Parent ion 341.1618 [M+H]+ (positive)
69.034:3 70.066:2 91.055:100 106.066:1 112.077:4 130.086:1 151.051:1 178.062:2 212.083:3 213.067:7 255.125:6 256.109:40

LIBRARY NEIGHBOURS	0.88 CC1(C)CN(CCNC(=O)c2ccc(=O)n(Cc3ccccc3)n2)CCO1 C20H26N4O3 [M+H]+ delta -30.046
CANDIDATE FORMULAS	C17H25ClN2O3 (-2.5 ppm), C18H20N4O3 (+2.9 ppm), C14H28O7S (-3.1 ppm); 48 CHNOPSFCl formulas within 10 ppm
FORMULA	C18H20N4O3
FRAGMENTS	256.109 C14H14N3O2+, 213.067 C12H9N2O2+, 91.055 C7H7+
SMILES	CC1CC(=O)NCCN1C(=O)c1ccc(=O)n(Cc2ccccc2)n1
INSTRUMENT	Bruker timsTOF Pro 2
COLLISION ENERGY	40 eV
CCS	174.7
